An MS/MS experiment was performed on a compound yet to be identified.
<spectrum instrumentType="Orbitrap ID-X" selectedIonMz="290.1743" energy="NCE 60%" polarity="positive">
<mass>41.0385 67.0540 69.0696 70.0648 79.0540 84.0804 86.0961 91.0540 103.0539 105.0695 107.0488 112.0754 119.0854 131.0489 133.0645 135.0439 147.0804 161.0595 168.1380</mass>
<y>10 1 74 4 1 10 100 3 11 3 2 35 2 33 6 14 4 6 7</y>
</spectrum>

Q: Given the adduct [M+H]+, what is the neutral mass? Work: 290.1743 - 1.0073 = 289.1670 Da.
Formula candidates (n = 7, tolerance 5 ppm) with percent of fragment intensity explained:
C12H24ClN5O +0.3 ppm, 76%
C11H24N5O2P +0.9 ppm, 77%
C17H23NO3 -2.7 ppm, 100%
C10H20FN7O2 +2.7 ppm, 77%
Most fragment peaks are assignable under C17H23NO3, so it is kept (-2.7 ppm, RDBE 7).
Product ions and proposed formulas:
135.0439 C8H7O2+, loss of C9H17NO; methylenedioxybenzyl or methoxybenzoyl
131.0489 C9H7O+, loss of C8H17NO2
112.0754 C6H10NO+, loss of C11H14O2
103.0539 C8H7+, loss of C9H17NO3
86.0961 C5H12N+, loss of C12H12O3
69.0696 C5H9+, loss of C12H15NO3
41.0385 C3H5+, loss of C14H19NO3
Product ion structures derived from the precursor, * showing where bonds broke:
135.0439 *Cc1ccc2c(c1)OCO2
112.0754 *C(=O)N1CCCCC1
86.0961 *N1CCCCC1
69.0696 *CCCCC*
The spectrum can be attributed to Tetrahydropiperine, C17H23NO3, c1c(CCCCC(=O)N2CCCCC2)ccc2c1OCO2.
Identify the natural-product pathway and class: Alkaloids / Lysine alkaloids
Anyone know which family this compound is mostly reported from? Piperaceae
